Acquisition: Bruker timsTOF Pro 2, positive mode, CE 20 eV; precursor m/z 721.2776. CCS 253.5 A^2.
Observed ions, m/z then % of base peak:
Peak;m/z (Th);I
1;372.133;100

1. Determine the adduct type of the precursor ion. [2M+Na]+
2. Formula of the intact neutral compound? C17H20FN3O4
3. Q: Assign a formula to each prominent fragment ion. 372.133 C17H20FN3NaO4+
